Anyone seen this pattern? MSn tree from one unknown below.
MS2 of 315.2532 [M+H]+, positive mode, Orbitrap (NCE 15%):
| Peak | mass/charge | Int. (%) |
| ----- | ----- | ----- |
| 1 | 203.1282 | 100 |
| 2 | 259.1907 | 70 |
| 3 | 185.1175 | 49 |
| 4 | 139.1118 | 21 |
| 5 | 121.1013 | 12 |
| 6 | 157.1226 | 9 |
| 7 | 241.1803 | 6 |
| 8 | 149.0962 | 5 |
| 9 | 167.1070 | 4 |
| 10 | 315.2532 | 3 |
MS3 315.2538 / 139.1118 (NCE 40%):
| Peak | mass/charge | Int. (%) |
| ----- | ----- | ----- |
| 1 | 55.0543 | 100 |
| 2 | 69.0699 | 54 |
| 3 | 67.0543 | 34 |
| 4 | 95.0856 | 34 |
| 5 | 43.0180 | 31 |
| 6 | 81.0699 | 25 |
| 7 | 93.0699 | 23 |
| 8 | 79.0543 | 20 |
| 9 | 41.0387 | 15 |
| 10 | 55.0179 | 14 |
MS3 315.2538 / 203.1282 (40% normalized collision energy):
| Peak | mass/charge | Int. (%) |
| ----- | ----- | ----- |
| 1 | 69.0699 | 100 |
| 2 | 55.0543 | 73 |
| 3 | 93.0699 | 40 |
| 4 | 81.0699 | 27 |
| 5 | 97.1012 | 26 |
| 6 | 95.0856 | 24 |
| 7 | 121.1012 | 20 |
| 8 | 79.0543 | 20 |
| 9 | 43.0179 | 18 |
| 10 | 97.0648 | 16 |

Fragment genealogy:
C18H35O4+, minus C9H20O3 gives C9H15O+
C18H35O4+, minus C8H16 gives C10H19O4+
FORMULA	C18H34O4
CLASS	Fatty Acyls / Fatty acid esters
SMILES	CCCCOC(=O)CCCCCCCCC(=O)OCCCC
NAME	Dibutyl sebacate
